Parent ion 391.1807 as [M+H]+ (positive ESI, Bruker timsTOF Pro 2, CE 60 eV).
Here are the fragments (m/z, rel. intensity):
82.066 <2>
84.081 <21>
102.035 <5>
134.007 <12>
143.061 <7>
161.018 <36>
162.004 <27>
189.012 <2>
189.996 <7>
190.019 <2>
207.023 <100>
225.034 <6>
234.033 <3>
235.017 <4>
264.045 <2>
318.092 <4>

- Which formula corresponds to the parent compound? C19H26N4O3S
- SMILES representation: CC(C)(C)N1CCC(NC(=O)c2nccc3c(S(N)(=O)=O)cccc23)CC1
